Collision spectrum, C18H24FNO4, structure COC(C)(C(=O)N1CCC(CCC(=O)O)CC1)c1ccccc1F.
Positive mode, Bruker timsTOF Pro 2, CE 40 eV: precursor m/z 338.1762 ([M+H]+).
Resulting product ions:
**BIG PEAKS (>30%)** 278.1560 [C16H21FNO2+]
**MID-SIZE PEAKS (5-30%)** 123.0608 [C8H8F+]	121.0455 [C8H6F+]	156.1024 [C8H14NO2+]	138.0719 [C8H9FN+]	138.0919
**SMALL PEAKS (<5%)** 109.0460 [C7H6F+]	103.0545 [C8H7+]
CCS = 175.8
